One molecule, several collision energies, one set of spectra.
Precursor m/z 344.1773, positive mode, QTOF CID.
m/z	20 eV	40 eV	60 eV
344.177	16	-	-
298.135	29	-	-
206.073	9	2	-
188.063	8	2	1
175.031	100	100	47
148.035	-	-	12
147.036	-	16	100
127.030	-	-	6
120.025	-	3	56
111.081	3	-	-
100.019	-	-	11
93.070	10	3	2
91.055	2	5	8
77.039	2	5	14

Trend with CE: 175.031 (C9H4FN2O+) dominant early, 147.036 (C8H4FN2+) dominant late.
Fragmented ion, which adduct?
[M+H]+
Which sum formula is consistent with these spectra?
C19H22FN3O2
SMILES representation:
CCOC1CC(N(C)C(=O)c2cc3nccnc3cc2F)C12CCC2
